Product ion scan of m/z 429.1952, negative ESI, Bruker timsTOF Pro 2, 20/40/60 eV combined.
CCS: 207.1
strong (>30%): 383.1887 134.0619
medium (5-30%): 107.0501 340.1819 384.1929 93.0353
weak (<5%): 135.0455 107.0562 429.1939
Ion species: [M+HCOO]-. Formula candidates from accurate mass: C21H25FN4O2 (+2.2 ppm), C17H30F2O7 (+2.7 ppm), C16H23F3N8 (-7.2 ppm), C12H29ClN8O4 (-7.9 ppm); 68 CHNOPSFCl formulas within 10 ppm. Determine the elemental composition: C21H25FN4O2. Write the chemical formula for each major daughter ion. 383.1887 C21H24FN4O2-; 340.1819 C20H23FN3O-; 107.0501 C7H7O-. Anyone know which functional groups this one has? tertiary amine; aniline nitrogen; urea; benzene ring; piperazine; aryl fluoride. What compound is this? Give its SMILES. O=C(NCCN1CCN(c2ccc(F)cc2)CC1)NC1COc2ccccc21.
